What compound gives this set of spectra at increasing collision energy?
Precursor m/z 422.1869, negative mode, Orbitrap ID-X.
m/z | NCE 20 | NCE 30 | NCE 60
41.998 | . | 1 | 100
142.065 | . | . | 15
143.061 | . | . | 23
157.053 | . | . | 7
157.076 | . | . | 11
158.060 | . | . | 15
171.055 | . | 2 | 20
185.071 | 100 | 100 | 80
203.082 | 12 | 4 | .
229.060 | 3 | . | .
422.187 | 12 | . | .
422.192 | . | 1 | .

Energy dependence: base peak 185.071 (C11H9N2O-) at low CE -> 41.998 (CNO-) at high CE.
Q: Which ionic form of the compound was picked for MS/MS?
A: [M-H]-
Q: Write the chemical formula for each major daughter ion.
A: 185.071 C11H9N2O-, 171.055 C10H7N2O-, 158.060 C10H8NO-, 157.076 C10H9N2-, 143.061 C9H7N2-, 142.065 C10H8N-, 41.998 CNO-
Q: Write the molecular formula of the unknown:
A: C27H25N3O2
Q: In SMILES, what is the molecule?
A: O=C(Cn1cnc(-c2ccccc2)cc1=O)NCCC(c1ccccc1)c1ccccc1
